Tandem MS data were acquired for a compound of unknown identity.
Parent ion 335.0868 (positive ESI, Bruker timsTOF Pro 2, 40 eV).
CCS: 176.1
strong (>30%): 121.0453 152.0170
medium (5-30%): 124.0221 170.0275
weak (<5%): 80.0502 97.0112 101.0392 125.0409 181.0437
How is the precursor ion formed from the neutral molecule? [M+H]+
Formula: C16H15FN2O3S
Ring/double-bond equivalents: 10
Which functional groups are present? carboxylic acid; amide; benzene ring; thiazole; aryl fluoride
Identity: 3-[(2-cyclopropyl-1,3-thiazol-4-yl)formamido]-2-(4-fluorophenyl)propanoic acid
Enter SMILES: O=C(NCC(C(=O)O)c1ccc(F)cc1)c1csc(C2CC2)n1
